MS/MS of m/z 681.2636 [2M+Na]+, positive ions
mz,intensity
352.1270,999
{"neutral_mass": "329.1376", "formula": "C17H19N3O4", "instrument": "Bruker timsTOF Pro 2", "collision_energy": "40 eV", "ccs": "254.5"}
